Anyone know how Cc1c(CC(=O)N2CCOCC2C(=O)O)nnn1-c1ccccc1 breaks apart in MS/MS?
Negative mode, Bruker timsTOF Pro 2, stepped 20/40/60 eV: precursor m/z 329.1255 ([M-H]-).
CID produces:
MAJOR at m/z 130.0505 [C5H8NO3-].
MODERATE at m/z 92.0498; 142.0658; 144.0814; 188.0714; 329.1244 [C16H17N4O4-].
MINOR at m/z 86.0600 [C4H8NO-]; 170.0610; 216.0773; 227.1195; 239.1190; 257.1302.
Collision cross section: 176.1
